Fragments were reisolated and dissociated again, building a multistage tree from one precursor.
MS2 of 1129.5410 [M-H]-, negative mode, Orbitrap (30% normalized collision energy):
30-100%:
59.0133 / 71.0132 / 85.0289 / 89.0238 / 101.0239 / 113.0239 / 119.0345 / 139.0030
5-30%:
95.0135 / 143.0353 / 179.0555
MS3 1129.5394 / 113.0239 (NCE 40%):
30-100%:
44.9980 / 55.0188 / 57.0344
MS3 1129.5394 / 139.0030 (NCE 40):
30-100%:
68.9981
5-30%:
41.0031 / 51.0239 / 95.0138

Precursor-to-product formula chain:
C55H85O24-, minus C50H80O21 gives C5H5O3-
{"formula": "C55H86O24", "smiles": "CC=C(C)C(=O)OC1C(OC(C)=O)C2(CO)C(O)CC3(C)C(=CCC4C5(C)CCC(OC6OC(C(=O)O)C(OC7OC(CO)C(O)C(O)C7O)C(O)C6OC6OC(CO)C(O)C(O)C6O)C(C)(CO)C5CCC43C)C2CC1(C)C", "name": "beta-Escin", "main_family": "Sapindaceae"}
